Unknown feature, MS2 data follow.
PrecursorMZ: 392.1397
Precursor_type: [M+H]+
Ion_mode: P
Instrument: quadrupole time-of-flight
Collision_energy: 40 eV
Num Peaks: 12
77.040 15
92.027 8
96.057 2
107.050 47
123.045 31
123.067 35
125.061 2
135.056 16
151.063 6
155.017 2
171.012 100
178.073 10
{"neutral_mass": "391.1314", "formula": "C17H21N5O4S", "smiles": "COc1ccc(S(=O)(=O)NC(c2nc(-c3ccn(C)n3)no2)C(C)C)cc1"}
